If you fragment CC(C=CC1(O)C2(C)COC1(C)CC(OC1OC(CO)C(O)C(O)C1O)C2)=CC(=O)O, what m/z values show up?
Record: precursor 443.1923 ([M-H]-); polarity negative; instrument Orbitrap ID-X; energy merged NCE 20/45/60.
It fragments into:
tall:
443.191 101.024 89.024 71.013 59.013
medium:
113.024 85.029 57.034
